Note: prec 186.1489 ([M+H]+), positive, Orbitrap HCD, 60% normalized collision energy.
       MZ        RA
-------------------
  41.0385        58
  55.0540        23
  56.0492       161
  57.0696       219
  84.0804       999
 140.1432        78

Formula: C10H19NO2
Groups: carboxylic acid, tertiary amine, piperidine
Smiles: CC(C)CN1CCCCC1C(=O)O
